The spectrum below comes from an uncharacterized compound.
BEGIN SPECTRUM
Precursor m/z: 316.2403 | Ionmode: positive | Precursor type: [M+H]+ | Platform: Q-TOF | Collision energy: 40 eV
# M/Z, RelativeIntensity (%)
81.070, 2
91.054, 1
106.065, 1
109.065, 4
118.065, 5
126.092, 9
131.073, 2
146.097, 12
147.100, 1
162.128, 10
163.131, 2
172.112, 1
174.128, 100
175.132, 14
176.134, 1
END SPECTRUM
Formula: C19H29N3O
Smiles: NC1CCCC(C(=O)NCc2ccccc2N2CCCCC2)C1
